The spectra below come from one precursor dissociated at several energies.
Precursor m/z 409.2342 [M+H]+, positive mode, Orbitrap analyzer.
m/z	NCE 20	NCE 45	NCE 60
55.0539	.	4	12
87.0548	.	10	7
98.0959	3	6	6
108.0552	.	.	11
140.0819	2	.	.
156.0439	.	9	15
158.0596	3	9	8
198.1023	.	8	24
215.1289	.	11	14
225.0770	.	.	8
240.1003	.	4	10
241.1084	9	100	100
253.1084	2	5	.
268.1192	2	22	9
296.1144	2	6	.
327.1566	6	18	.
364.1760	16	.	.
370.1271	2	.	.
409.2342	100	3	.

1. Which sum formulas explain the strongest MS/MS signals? 364.1760 C20H22N5O2+; 327.1566 C16H19N6O2+; 268.1192 C14H14N5O+; 55.0539 C4H7+
2. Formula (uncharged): C22H28N6O2
3. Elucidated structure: c1cccc(C)c1Nc1nc(C)cc2nn(CC(=O)N(C)C3CCCCC3)c(=O)n12
